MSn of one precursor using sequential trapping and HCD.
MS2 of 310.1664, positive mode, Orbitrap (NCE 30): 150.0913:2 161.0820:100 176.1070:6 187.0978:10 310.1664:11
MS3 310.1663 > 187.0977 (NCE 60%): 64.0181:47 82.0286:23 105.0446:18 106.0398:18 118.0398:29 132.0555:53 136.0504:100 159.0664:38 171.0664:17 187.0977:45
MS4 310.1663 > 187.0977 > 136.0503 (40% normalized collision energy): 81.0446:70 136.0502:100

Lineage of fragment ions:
C17H20N5O+ -(C7H9NO)-> C10H11N4+
Q: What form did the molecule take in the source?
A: [M+H]+
Q: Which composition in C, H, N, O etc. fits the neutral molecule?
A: C17H19N5O
Q: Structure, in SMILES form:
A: c1(N2CCN(c3nccn4nccc34)CC2)cccc(OC)c1
